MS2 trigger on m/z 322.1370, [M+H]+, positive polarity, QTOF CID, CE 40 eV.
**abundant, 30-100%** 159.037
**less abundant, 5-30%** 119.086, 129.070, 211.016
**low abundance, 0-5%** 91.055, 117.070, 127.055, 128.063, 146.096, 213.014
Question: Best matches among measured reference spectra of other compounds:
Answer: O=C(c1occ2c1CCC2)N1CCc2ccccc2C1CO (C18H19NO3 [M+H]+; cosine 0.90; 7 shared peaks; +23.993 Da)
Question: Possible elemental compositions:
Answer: C11H15N9O3 (-0.2 ppm), C16H17F2N3O2 (+2.6 ppm), C10H20ClN7O3 (-5.9 ppm), C19H16FN3O (+6.2 ppm); 42 CHNOPSFCl formulas within 10 ppm
Question: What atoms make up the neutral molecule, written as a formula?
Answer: C16H17F2N3O2
Question: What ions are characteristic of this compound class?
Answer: 91.055 = benzyl/tropylium
Question: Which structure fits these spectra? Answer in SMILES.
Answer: Cn1nc(C(=O)N2CCc3ccccc3C2CO)cc1C(F)F
